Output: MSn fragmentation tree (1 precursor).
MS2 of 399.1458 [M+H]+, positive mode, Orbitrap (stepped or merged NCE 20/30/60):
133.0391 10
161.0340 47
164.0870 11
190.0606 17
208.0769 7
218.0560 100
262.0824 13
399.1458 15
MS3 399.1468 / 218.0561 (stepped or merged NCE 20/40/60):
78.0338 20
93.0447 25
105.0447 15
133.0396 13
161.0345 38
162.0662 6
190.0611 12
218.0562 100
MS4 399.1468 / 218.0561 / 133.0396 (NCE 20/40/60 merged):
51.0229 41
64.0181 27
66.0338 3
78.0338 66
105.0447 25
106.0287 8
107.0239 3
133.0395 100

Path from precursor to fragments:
C20H20FN4O4+, minus C10H12FNO gives C10H8N3O3+
{"formula": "C20H19FN4O4", "smiles": "Cn1c(=O)c2cc(C(=O)N3CCOC(c4ccccc4F)C3)cnc2n(C)c1=O"}
